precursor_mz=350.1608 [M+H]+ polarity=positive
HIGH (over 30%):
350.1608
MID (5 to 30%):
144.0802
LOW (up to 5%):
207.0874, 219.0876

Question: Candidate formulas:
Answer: C13H26F3NO4S (+0.2 ppm), C19H27NOS2 (+0.3 ppm), C11H23N7O4S (+0.9 ppm), C19H19N5O2 (-1.0 ppm), C10H21FN9O2P (-1.3 ppm); 26 CHNOPSFCl formulas within 5 ppm
Question: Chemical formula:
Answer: C19H19N5O2
Question: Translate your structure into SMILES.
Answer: Cn1c(=O)c2c(NCCc3c[nH]c4ccccc34)ccnc2n(C)c1=O
Question: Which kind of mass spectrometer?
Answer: Orbitrap ID-X
Question: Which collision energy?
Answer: NCE 20%
